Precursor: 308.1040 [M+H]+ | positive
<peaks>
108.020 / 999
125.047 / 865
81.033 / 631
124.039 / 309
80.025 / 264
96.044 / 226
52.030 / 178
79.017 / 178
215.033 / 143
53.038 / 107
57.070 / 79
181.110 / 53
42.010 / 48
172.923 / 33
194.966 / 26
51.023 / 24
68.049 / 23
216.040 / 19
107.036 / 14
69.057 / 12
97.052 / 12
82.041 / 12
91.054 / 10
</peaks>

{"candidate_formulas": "C9H15ClFN7O2 (+2.4 ppm), C16H18ClNO3 (-2.6 ppm), C9H14F5N3O3 (+3.9 ppm), C8H18N7O2PS (-4.3 ppm); 22 CHNOPSFCl formulas within 5 ppm", "formula": "C16H18ClNO3", "fragments": "125.047 C6H7NO2+; 124.039 C6H6NO2+; 81.033 C5H5O+", "smiles": "CCC(C)NC(=O)c1ccc(COc2ccc(Cl)cc2)o1", "instrument": "Orbitrap ID-X", "collision_energy": "NCE 60"}
